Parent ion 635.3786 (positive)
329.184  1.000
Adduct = [2M+Na]+
Neutral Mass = 306.1943
Formula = C17H26N2O3
Instrument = Bruker timsTOF Pro 2
Collision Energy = 60 eV
Ccs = 261.2
